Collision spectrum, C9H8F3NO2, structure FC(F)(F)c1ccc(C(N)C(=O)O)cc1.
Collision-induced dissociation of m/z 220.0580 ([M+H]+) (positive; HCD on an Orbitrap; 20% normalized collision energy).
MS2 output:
strong (>30%): 174.0526 [C8H7F3N+] 203.0314 [C9H6F3O2+]
medium (5-30%): 175.0365 [C8H6F3O+]
weak (<5%): 127.0353 [C7H5F2+] 220.0582 [C9H9F3NO2+]
